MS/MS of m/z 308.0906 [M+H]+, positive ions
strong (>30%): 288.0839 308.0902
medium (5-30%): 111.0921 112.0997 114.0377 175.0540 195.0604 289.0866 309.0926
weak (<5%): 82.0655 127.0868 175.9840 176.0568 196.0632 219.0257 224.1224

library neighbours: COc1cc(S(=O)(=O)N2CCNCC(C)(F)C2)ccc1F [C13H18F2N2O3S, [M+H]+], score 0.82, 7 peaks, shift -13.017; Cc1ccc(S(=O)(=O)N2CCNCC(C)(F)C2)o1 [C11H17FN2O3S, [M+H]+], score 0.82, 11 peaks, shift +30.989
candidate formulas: C9H19ClFNO7 (-0.3 ppm), C8H15Cl2N9 (+1.9 ppm), C11H18FN3O2S2 (+2.9 ppm); 53 CHNOPSFCl formulas within 10 ppm
formula: C11H18FN3O2S2
fragments: 288.0839 C11H18N3O2S2+; 195.0604 C6H12FN2O2S+; 175.0540 C6H11N2O2S+; 114.0377 C5H8NS+; 112.0997 C6H12N2+
smiles: Cc1nc(C)c(S(=O)(=O)N2CCNCC(C)(F)C2)s1
instrument: Bruker timsTOF Pro 2
collision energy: 20 eV
ccs: 165.9
